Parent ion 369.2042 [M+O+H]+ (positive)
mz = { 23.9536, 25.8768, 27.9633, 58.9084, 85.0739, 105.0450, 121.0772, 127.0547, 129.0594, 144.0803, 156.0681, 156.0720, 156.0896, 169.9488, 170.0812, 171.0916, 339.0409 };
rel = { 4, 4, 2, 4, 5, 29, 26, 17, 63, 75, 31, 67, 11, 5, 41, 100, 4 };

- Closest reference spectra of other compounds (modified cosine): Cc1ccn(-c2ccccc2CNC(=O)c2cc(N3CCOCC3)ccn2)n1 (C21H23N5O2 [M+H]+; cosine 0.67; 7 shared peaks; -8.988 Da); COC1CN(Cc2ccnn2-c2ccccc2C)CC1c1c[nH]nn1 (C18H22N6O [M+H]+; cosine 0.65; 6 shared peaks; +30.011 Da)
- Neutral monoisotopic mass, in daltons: 352.2012
- Which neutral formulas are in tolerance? C17H33ClO5 (+1.0 ppm), C19H24N6O (+2.4 ppm), C14H30FN4O3P (-5.5 ppm), C18H28N2O5 (+6.2 ppm); 35 CHNOPSFCl formulas within 10 ppm
- From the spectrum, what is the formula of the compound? C19H24N6O
- Formula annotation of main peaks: 171.0916 C11H11N2+; 156.0681 C10H8N2+; 105.0450 C6H5N2+
- Putative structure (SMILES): COC1CN(Cc2ccnn2-c2ccccc2C)CC1c1cn(C)nn1
- Which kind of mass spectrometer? Bruker timsTOF Pro 2
- Which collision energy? 60 eV
- Collision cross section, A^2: 280.1
